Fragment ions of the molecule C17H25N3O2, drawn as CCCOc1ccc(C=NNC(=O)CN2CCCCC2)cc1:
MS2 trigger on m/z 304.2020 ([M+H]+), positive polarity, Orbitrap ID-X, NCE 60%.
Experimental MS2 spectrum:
peak 98.096 100, peak 70.065 8, peak 124.075 7, peak 69.070 5, peak 55.054 4, peak 107.049 4, peak 96.080 2
